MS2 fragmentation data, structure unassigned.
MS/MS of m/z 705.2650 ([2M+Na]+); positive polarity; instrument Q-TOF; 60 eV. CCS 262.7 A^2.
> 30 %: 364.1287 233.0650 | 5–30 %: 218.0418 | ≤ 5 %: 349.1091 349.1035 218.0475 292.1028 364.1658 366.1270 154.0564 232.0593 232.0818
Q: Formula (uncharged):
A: C18H19N3O4
Q: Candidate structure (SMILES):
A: COCC(=O)Nc1ccc(OC)c(OCc2cn3ccccc3n2)c1
